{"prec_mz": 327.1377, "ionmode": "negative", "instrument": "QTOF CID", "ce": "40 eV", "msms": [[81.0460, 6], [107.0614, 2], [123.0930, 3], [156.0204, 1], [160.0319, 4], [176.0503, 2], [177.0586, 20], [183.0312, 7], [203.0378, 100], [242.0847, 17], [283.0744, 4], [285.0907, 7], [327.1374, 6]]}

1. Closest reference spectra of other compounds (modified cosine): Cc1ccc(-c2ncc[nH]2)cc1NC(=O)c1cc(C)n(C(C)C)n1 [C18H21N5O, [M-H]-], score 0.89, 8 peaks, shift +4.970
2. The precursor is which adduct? [M-H]-
3. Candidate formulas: C8H19ClF2N10 (-0.3 ppm), C16H17FN6O (+0.6 ppm), C13H26F2N2OS2 (-1.5 ppm), C16H25FN2S2 (+2.0 ppm), C23H20O2 (-4.1 ppm); 47 CHNOPSFCl formulas within 10 ppm
4. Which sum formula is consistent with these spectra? C16H17FN6O
5. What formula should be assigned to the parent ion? C16H16FN6O-
6. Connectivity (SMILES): Cc1cc(C(=O)Nc2ccc(F)c(-c3nc[nH]n3)c2)nn1C(C)C
